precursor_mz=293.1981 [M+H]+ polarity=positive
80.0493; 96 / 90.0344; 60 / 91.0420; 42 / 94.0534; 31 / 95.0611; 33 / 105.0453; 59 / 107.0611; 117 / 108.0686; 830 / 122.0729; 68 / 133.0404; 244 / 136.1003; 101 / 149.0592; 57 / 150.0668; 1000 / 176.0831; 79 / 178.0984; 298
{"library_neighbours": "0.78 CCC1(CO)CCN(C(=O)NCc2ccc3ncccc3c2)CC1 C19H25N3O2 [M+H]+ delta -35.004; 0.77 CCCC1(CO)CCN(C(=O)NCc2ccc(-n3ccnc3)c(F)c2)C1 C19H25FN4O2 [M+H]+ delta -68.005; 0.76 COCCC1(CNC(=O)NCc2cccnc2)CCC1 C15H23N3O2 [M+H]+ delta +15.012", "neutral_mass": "292.1899", "formula": "C15H24N4O2", "fragments": "178.0984 C9H12N3O+; 150.0668 C7H8N3O+; 133.0404 C7H5N2O+; 108.0686 C6H8N2+; 107.0611 C6H7N2+", "groups": "alcohol; urea; pyridine; piperidine", "smiles": "CCNc1cc(CNC(=O)N2CCC(CO)CC2)ccn1", "instrument": "Bruker timsTOF Pro 2", "collision_energy": "60 eV", "ccs": "169.9"}
